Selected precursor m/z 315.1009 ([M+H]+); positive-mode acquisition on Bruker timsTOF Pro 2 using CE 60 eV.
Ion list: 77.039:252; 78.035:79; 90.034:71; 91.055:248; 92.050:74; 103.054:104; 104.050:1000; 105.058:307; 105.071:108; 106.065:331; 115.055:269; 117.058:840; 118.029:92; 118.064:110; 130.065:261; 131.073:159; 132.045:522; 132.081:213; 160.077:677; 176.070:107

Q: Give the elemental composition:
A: C13H18N2O5S
Q: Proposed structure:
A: O=C1CCCN1c1ccc(S(=O)(=O)NC(CO)CO)cc1
